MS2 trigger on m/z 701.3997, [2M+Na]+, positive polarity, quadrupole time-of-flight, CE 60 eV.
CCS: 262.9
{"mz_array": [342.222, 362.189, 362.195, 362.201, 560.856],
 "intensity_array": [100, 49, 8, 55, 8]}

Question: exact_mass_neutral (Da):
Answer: 339.2059
Question: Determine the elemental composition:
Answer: C19H25N5O
Question: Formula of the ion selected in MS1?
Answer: C38H50N10NaO2+
